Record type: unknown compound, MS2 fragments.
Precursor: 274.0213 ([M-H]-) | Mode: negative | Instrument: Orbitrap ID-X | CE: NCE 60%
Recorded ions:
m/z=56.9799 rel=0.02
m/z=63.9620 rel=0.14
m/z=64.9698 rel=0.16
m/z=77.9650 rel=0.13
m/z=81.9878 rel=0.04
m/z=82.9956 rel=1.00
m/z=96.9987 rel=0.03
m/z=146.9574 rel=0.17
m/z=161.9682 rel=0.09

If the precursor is [M-H]-, then M = 274.0213 + 1.0073 = 275.0286 Da.
20 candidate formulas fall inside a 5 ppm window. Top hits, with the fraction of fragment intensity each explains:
C10H13NO4S2 -0.1 ppm, 100%
C8H7F2N5O2S -1.0 ppm, 85%
C7H11F2NO6S +3.9 ppm, 100%
C7H14FNO5S2 -4.2 ppm, 100%
Tied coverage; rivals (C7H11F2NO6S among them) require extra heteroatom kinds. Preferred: C10H13NO4S2, -0.1 ppm, RDBE 5.
Annotated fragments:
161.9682 C4H4NO2S2-, loss of C6H8O2
146.9574 C4H3O2S2-, loss of C6H9NO2
82.9956 C4H3S-, loss of C6H9NO4S
81.9878 C4H2S-, loss of C6H10NO4S
77.9650 NO2S-, loss of C10H12O2S
64.9698 HO2S-, loss of C10H11NO2S
63.9620 O2S-, loss of C10H12NO2S
We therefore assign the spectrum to O=C(O)C1CCN(S(=O)(=O)c2cccs2)CC1, a compound of formula C10H13NO4S2.
